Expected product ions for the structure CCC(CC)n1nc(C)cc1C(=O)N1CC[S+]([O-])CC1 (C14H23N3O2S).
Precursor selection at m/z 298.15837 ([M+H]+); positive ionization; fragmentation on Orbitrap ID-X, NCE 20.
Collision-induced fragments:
228.08028 [100] | 298.15826 [28] | 210.06965 [24] | 127.05000 [21] | 102.03696 [20] | 179.11789 [14] | 109.03953 [12] | 152.08166 [5]
